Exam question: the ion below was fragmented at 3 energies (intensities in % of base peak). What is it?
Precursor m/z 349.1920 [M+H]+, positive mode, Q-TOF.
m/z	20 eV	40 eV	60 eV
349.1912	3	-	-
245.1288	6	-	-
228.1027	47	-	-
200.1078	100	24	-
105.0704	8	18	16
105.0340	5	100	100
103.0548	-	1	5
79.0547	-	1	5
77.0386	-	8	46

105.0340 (C7H5O+) becomes the base peak at high energy, while 200.1078 (C13H14NO+) holds that role at low energy.
FRAGMENTS	228.1027 C14H14NO2+; 200.1078 C13H14NO+; 105.0704 C8H9+; 105.0340 C7H5O+; 77.0386 C6H5+
FORMULA	C22H24N2O2
SMILES	O=C(NC(C)c1ccccc1)C1C2CCC(C2)N1C(=O)c1ccccc1
